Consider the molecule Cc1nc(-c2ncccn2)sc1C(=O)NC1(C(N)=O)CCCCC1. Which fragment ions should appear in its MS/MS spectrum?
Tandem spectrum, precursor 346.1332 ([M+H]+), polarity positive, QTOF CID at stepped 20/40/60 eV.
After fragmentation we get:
above 30% of base peak: 204.023, 301.112
5-30%: 98.097, 106.041, 176.029, 178.044, 346.134
CCS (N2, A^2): 182.5
